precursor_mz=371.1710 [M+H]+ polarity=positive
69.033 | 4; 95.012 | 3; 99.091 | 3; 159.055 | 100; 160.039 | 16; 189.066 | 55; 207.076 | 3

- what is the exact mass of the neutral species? 370.1641
- Which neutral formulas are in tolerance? C17H24F2N4OS (-0.4 ppm), C16H26ClF3N2O2 (+0.6 ppm), C19H22N4O4 (-1.0 ppm), C12H19F5N8 (-4.2 ppm); 39 CHNOPSFCl formulas within 5 ppm
- Molecular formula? C19H22N4O4
- Which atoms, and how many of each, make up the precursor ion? C19H23N4O4+
- Peak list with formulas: 189.066 C10H9N2O2+; 160.039 C9H6NO2+; 159.055 C9H7N2O+; 69.033 C4H5O+
- Identify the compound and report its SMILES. COc1ccc2c(=O)n(CC(=O)N3CCN(C(=O)C4CC4)CC3)cnc2c1
- What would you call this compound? 3-[2-(4-cyclopropanecarbonylpiperazin-1-yl)-2-oxoethyl]-7-methoxy-3,4-dihydroquinazolin-4-one
- Instrument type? Orbitrap ID-X
- Which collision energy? 60% (normalized)
